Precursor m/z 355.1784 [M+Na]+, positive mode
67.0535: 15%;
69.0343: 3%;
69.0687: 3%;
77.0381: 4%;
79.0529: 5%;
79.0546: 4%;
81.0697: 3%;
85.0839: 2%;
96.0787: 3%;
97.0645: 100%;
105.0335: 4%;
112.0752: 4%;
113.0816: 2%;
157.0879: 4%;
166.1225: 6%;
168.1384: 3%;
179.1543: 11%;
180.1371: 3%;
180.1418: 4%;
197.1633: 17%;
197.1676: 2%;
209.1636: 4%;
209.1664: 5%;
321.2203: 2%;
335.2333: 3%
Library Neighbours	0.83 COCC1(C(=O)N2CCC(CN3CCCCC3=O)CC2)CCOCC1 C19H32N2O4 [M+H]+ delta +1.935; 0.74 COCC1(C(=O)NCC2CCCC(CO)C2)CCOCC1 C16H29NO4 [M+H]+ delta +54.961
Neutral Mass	332.1900
Formula	C19H25FN2O2
Fragments	179.1543 C11H19N2+, 166.1225 C10H16NO+, 112.0752 C6H10NO+, 105.0335 C7H5O+, 97.0645 C6H9O+, 79.0546 C6H7+, 77.0381 C6H5+, 67.0535 C5H7+
Diagnostic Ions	77.0381 = phenyl
Smiles	NC(=O)C(CNC1C2CCOC2C12CCC2)Cc1ccc(F)cc1
Instrument	Bruker timsTOF Pro 2
Collision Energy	40 eV
Ccs	180.4
